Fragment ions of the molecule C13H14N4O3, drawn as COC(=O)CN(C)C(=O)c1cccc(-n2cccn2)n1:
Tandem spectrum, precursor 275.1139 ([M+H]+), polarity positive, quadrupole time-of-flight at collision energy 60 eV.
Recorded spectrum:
Tall, 30-100% at m/z 90.034, 117.045.
Medium, 5-30% at m/z 143.049, 144.056.
Short, 0-5% at m/z 63.023, 116.038, 142.041.
Collision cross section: 156.9
